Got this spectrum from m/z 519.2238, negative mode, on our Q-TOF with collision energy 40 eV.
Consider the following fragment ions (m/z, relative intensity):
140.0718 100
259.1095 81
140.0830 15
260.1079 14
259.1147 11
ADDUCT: [2M-H]-
FORMULA: C14H16N2O3
PRECURSOR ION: C28H31N4O6-
FRAGMENTS: 259.1095 C14H15N2O3-; 140.0718 C7H10NO2-
RDBE: 8
SMILES: O=C(Cc1cccnc1)NC1CC(C(=O)O)C2CC12
NAME: rac-(1R,2R,4S,5S)-4-[2-(pyridin-3-yl)acetamido]bicyclo[3.1.0]hexane-2-carboxylic acid
